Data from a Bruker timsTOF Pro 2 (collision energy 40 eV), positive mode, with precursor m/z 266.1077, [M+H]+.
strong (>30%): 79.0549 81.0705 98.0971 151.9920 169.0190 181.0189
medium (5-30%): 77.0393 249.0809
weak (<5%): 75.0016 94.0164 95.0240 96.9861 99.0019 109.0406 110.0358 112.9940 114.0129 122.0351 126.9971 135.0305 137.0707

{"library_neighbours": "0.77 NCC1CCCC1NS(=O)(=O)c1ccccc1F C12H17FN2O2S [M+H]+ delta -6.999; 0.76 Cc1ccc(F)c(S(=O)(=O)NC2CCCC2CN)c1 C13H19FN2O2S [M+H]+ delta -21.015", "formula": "C11H15N5OS", "precursor_ion": "C11H16N5OS+", "fragments": "249.0809 C11H13N4OS+, 181.0189 C6H5N4OS+, 169.0190 C5H5N4OS+, 151.9920 C5H2N3OS+, 98.0971 C6H12N+, 81.0705 C6H9+, 79.0549 C6H7+, 77.0393 C6H5+", "rdbe": "7", "groups": "primary amine", "smiles": "N(CC1CCC(N)C1)c1nnc(-c2ccon2)s1"}
